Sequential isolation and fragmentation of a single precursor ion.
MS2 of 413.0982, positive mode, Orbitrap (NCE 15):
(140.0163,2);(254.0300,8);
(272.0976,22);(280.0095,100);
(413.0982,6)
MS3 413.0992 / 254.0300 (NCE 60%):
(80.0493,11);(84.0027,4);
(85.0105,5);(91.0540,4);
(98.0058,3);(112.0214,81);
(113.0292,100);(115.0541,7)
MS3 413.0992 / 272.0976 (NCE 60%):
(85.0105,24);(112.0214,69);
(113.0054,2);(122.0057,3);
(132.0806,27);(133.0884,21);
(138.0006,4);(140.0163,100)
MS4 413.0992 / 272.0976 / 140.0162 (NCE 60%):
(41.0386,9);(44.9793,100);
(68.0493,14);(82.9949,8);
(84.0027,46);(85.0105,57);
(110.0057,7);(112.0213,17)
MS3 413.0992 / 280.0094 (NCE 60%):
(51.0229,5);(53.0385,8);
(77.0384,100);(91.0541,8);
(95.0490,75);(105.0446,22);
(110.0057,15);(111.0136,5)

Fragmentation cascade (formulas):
C21H21N2O3S2+, minus C10H9NO gives C11H12NO2S2+
C21H21N2O3S2+, minus C6H5O2S gives C15H16N2OS+, minus C9H10N gives C6H6NOS+
C21H21N2O3S2+, minus C9H11N gives C12H10NO3S2+
1. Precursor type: [M+H]+
2. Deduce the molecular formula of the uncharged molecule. C21H20N2O3S2
3. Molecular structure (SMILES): CN(c1ccsc1C(=O)Nc1ccc2c(c1)CCC2)S(=O)(=O)c1ccccc1
